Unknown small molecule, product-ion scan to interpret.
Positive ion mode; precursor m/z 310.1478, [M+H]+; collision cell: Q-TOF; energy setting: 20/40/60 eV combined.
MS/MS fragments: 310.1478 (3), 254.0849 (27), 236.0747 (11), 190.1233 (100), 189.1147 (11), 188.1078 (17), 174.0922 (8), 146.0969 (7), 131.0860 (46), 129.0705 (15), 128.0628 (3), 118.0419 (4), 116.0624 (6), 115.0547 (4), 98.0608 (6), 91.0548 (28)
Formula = C16H23NO3S
Smiles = CC(C)(C)S(=O)(=O)CC(=O)N1CCCC1c1ccccc1
Name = 2-(2-methylpropane-2-sulfonyl)-1-(2-phenylpyrrolidin-1-yl)ethan-1-one
